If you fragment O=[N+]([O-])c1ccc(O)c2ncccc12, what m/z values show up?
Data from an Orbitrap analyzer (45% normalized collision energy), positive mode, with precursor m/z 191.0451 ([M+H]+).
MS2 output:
```text
145.0523, 100 C9H7NO+
148.0395, 8
93.0572, 5
117.0573, 5 C8H7N+
149.0474, 2
191.0457, 2 C9H7N2O3+
161.0474, 2
79.0416, 2
```
